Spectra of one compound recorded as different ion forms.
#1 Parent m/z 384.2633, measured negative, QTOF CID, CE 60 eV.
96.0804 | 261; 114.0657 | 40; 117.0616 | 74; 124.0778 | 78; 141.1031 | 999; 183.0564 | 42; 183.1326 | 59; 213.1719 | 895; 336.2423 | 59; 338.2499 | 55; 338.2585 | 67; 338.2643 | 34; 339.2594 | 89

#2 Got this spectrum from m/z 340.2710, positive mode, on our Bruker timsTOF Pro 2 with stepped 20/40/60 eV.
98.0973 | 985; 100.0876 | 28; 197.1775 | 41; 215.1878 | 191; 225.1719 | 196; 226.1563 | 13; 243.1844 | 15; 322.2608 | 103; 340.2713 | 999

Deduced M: 339.2651 from 384.2633 as [M+HCOO]-, 339.2637 from 340.2710 as [M+H]+.
{"formula": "C17H33N5O2", "fragments": "from the [M+H]+ precursor, 322.2608 C17H32N5O+, 225.1719 C11H21N4O+, 215.1878 C10H23N4O+, 197.1775 C10H21N4+, 98.0973 C6H12N+", "smiles": "CC1(C(=O)NCC(CN)NC(=O)C2(C)CCCCN2)CCCCN1"}
